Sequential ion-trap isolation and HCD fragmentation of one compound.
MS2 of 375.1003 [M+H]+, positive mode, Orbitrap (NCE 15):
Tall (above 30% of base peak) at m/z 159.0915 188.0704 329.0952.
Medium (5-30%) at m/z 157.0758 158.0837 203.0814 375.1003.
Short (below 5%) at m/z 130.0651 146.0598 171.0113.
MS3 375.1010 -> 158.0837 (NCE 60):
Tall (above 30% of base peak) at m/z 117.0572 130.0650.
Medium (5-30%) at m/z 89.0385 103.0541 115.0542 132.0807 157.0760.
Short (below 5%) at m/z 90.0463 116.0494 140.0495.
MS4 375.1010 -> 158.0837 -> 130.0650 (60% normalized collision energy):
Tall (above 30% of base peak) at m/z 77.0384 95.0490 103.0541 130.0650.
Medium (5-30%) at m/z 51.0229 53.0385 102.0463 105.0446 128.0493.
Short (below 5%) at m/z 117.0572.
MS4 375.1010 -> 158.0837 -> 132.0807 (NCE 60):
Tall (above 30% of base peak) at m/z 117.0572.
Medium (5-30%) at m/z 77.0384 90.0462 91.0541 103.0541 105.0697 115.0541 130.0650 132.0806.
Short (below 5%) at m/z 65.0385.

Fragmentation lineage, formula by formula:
C18H19N2O5S+ -(C8H9O5S)-> C10H10N2+ -(CH2N)-> C9H8N+
C18H19N2O5S+ -(C8H9O5S)-> C10H10N2+ -(CN)-> C9H10N+
Formula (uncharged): C18H18N2O5S
2D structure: COc1ccc(S(=O)(=O)NC(Cc2c[nH]c3ccccc23)C(=O)O)cc1
